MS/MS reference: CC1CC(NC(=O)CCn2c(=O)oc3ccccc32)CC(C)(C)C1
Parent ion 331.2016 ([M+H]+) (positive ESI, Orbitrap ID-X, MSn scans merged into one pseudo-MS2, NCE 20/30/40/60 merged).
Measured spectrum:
331.202 [38] 207.077 [27] 190.050 [100] 148.039 [94] 95.049 [27] 69.070 [30]
55.018 [87] 51.023 [27]
